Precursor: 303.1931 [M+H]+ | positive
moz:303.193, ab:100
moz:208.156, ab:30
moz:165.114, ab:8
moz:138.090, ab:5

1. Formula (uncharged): C15H22N6O
2. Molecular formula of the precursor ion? C15H23N6O+
3. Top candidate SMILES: Cc1oncc1CN1CCN(c2ccc(N(C)C)nn2)CC1
4. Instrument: Orbitrap ID-X
5. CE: NCE 20
